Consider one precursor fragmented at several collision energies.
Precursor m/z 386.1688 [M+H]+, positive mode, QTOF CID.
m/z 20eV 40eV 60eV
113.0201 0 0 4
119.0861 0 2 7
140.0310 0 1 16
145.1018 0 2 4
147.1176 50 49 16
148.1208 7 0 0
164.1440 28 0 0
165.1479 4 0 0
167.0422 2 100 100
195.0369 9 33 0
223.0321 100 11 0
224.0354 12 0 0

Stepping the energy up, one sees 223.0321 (C10H5F2N2O2+) lose its lead to 167.0422 (C8H5F2N2+).
Identify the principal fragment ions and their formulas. 223.0321 C10H5F2N2O2+, 195.0369 C9H5F2N2O+, 167.0422 C8H5F2N2+. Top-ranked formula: C21H21F2N3O2. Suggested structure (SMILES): Cc1cc(C)c(CCNC(=O)Cn2c(=O)cnc3cc(F)c(F)cc32)c(C)c1.
